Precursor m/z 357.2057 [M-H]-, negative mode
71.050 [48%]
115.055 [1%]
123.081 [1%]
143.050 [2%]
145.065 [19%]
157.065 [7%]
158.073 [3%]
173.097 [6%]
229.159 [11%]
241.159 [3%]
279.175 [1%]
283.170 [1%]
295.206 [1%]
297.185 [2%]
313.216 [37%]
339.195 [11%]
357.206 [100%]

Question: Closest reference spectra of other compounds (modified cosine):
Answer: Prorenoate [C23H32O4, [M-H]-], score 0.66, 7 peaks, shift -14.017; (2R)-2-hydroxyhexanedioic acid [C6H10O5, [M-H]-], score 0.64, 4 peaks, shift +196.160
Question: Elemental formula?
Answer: C22H30O4
Question: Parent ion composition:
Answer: C22H29O4-
Question: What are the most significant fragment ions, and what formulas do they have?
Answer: 339.195 C22H27O3-, 313.216 C21H29O2-, 229.159 C16H21O-, 145.065 C10H9O-, 71.050 C4H7O-
Question: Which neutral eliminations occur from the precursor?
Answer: H2O (water) to 339.195; CO2 (carbon dioxide) to 313.216
Question: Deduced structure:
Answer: CC12CCC(=O)C=C1C=CC1C2CCC2(C)C1CCC2(O)CCC(=O)O
Question: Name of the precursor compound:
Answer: Canrenoic acid
Question: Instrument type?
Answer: Orbitrap ID-X, MSn scans merged into one pseudo-MS2
Question: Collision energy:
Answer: NCE 20/40/45/60 merged
